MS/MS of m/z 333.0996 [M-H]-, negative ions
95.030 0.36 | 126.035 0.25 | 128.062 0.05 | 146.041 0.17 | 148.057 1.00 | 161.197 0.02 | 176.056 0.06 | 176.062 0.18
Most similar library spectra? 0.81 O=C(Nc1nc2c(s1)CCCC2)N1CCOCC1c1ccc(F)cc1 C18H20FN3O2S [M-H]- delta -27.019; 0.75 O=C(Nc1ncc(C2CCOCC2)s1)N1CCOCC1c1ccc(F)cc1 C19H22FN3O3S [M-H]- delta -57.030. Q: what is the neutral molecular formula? C15H15FN4O4. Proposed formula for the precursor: C15H14FN4O4-. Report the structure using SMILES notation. Cc1c(C(=O)N2CCOCC2C(=O)O)nnn1-c1ccc(F)cc1. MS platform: Bruker timsTOF Pro 2. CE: 40 eV. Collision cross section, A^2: 182.5.
